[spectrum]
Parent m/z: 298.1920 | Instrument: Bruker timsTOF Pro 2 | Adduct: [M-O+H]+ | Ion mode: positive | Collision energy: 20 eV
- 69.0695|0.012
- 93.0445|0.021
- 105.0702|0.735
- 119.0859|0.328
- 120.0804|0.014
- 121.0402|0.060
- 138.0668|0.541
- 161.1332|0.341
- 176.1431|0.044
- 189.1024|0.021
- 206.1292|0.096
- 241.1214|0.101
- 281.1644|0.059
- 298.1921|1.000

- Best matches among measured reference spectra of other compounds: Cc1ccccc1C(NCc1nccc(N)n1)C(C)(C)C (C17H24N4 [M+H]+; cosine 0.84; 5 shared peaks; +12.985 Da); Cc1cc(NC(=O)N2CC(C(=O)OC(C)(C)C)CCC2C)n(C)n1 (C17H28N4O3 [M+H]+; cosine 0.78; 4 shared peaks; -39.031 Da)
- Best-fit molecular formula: C18H23N3O2
- Can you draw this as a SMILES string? C1CC1N(C(=O)CNC(=O)NC1CC1)C1CCc2ccccc21
